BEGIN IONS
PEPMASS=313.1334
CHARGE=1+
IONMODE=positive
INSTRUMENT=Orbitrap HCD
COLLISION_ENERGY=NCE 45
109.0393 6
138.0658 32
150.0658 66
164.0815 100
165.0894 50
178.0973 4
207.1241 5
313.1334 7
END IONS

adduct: [M+H]+
neutral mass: 312.1256
formula: C13H20N4O3S
groups: methoxy; sulfonamide; pyrimidine
smiles: COc1ccnc(N2CC(CN(C)S(=O)(=O)C3CC3)C2)n1
